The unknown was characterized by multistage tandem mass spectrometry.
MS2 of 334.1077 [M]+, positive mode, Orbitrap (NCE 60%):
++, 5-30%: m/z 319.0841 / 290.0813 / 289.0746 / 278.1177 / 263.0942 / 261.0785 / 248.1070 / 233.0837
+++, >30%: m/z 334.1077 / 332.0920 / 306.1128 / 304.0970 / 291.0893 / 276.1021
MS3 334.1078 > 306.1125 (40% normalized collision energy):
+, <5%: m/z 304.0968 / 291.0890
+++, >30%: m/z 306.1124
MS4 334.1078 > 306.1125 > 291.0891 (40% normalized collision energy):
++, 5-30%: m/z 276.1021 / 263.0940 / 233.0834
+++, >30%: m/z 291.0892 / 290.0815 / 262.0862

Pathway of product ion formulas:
C20H16NO4+ -(CO)-> C19H16NO3+ -(CH3)-> C18H13NO3+
{"formula": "C20H16NO4+", "class": "Protoberberine alkaloids and derivatives", "smiles": "c1cc2c(C)c3[n+](cc2c2c1OCO2)CCc1cc2c(cc1-3)OCO2", "name": "Corysamine", "main_family": "Papaveraceae"}
